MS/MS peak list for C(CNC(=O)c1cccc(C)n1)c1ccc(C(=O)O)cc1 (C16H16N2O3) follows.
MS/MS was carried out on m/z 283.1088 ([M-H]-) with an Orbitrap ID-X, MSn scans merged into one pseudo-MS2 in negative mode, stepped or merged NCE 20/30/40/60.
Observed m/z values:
41.998(1.00), 92.050(0.24), 117.046(0.04), 135.056(0.79)
239.118(0.22), 283.108(0.62)
